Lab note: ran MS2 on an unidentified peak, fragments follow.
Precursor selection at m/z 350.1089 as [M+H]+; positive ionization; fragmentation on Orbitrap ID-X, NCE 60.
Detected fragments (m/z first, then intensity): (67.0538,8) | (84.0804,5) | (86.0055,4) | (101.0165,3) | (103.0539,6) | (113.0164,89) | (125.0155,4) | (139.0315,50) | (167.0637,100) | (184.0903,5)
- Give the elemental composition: C17H20ClN3OS
- What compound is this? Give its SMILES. O=C(CCc1cccc(Cl)c1)NCC1CCCN1c1nccs1
